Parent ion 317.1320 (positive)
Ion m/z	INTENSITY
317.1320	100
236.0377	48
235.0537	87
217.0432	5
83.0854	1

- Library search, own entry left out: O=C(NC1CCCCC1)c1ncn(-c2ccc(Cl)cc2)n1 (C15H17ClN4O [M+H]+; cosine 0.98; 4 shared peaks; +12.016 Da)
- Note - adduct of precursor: [M+H]+
- Possible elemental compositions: C17H20N2O2S (+0.6 ppm), C12H23F2O5P (-1.2 ppm), C15H22FO4P (+2.4 ppm); 25 CHNOPSFCl formulas within 5 ppm
- Write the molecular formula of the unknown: C17H20N2O2S
- Annotate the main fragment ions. 235.0537 C11H11N2O2S+, 217.0432 C11H9N2OS+
- Structure, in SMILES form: COc1ccccc1-c1nc(C(=O)NC2CCCCC2)cs1
- Identify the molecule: N-cyclohexyl-2-(2-methoxyphenyl)-1,3-thiazole-4-carboxamide
- Which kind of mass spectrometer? Orbitrap ID-X
- Collision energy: NCE 20%
